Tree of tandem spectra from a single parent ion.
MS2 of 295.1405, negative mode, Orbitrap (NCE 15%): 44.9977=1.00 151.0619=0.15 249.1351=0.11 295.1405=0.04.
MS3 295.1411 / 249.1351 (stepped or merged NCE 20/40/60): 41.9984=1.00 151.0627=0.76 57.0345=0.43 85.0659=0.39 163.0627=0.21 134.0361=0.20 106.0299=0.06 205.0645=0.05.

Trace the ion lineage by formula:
C13H19N4O4-, minus CH2O2 gives C12H17N4O2-
1. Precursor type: [M+HCOO]-
2. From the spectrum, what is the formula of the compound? C12H18N4O2
3. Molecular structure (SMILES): O=C(NCCC1(O)CCC1)NCc1cccnn1
4. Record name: 3-[2-(1-hydroxycyclobutyl)ethyl]-1-[(pyridazin-3-yl)methyl]urea
